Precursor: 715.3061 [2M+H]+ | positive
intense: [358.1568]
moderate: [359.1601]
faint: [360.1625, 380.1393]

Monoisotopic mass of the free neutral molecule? 357.1489. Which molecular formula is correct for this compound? C19H20FN3O3. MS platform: Bruker timsTOF Pro 2. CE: 20 eV. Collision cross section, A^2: 247.9.
